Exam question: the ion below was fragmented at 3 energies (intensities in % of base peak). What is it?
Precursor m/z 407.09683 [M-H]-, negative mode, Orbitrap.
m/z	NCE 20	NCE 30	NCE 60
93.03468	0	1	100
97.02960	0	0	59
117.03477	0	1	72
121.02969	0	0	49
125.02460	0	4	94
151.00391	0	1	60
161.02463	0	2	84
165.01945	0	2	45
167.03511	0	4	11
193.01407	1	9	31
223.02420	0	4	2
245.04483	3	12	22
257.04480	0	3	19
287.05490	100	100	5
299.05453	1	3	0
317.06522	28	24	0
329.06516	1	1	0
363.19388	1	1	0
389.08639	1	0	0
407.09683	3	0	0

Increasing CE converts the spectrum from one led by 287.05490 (C15H11O6-) to one led by 93.03468 (C6H5O-).
fragments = 317.06522 C16H13O7-; 287.05490 C15H11O6-; 257.04480 C14H9O5-; 245.04483 C13H9O5-; 193.01407 C9H5O5-; 167.03511 C8H7O4-; 165.01945 C8H5O4-; 161.02463 C9H5O3-
formula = C19H20O10
class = Organic oxygen compounds > Organooxygen compounds > Carbohydrates and carbohydrate conjugates
smiles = O=C(c1ccc(O)cc1)c1c(O)cc(O)c(C2OC(CO)C(O)C(O)C2O)c1O
name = Iriflophenone 3-C-glucoside
